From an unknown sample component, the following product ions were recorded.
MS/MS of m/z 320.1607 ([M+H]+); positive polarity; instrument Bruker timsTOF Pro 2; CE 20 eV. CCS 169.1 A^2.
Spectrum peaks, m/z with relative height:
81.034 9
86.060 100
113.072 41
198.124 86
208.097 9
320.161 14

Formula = C16H21N3O4
Smiles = CC(C)c1nnc(C2COCCN2C(=O)CCc2ccco2)o1
